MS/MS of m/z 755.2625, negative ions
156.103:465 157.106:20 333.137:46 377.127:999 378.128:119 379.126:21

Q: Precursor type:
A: [2M-H]-
Q: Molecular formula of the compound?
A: C19H23ClN2O4
Q: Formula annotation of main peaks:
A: 377.127 C19H22ClN2O4-; 333.137 C18H22ClN2O2-; 156.103 C8H14NO2-
Q: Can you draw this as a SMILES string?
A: O=C(O)CCC1CCCN(C(=O)C2CCN(c3ccc(Cl)cc3)C2=O)C1
Q: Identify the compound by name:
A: 3-{1-[1-(4-chlorophenyl)-2-oxopyrrolidine-3-carbonyl]piperidin-3-yl}propanoic acid
Q: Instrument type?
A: Bruker timsTOF Pro 2
Q: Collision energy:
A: stepped 20/40/60 eV
Q: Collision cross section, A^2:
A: 262.2
